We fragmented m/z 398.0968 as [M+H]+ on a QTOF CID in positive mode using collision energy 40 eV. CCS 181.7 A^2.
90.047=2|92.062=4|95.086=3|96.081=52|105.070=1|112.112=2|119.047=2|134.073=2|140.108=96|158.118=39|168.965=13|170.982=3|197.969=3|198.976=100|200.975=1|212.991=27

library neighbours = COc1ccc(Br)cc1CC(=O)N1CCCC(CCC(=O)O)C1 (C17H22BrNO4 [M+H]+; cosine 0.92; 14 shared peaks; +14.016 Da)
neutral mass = 397.0889
formula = C18H24BrNO4
smiles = COc1ccc(Br)cc1CCC(=O)N1CCCC(CCC(=O)O)C1
